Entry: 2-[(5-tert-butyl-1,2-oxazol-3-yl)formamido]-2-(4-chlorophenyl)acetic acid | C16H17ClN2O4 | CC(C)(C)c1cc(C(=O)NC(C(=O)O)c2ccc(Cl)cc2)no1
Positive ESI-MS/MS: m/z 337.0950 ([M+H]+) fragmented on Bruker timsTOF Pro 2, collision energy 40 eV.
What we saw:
Mass | Relative
152.071 | 100
141.011 | 78
113.016 | 52
77.039 | 31
169.006 | 25
170.082 | 6
134.037 | 4
166.006 | 3
CCS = 184.4
